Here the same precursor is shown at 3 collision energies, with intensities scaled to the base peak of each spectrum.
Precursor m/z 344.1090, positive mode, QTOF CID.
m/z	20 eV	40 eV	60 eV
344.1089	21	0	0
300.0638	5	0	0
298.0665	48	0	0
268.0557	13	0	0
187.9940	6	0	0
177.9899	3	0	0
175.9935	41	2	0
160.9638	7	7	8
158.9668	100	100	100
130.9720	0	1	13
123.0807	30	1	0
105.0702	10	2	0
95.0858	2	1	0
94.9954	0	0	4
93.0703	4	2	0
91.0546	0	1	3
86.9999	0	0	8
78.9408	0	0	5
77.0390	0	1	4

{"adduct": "[M+H]+", "formula": "C16H22ClNO3S", "smiles": "CCOC1CC(NC(=O)c2scc(C)c2Cl)C12CCOCC2"}
